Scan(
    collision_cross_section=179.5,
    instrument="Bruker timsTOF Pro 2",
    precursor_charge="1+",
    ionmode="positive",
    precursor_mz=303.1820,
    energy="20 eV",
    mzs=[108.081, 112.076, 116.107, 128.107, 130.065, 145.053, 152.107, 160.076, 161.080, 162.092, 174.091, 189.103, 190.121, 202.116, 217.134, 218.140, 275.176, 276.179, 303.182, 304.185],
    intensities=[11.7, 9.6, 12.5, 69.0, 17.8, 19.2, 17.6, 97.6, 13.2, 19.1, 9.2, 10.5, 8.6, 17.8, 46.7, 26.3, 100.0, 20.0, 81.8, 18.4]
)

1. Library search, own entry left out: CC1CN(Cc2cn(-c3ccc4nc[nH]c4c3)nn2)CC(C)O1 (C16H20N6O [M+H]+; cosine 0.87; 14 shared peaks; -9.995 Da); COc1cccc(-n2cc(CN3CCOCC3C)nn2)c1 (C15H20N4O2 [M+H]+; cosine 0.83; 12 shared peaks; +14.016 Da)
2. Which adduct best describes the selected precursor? [M+H]+
3. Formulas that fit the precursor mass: C16H22N4O2 (+1.5 ppm), C13H23FN4O3 (-2.3 ppm), C14H27N2O3P (-4.0 ppm), C10H24F2N4O4 (-6.1 ppm), C9H19FN10O (+6.6 ppm); 16 CHNOPSFCl formulas within 10 ppm
4. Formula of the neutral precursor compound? C16H22N4O2
5. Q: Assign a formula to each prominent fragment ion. 128.107 C7H14NO+, 116.107 C6H14NO+, 108.081 C7H10N+
6. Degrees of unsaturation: 8
7. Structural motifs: methoxy; tertiary amine; benzene ring; morpholine
8. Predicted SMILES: COc1cccc(-n2cc(CN3CC(C)OC(C)C3)nn2)c1
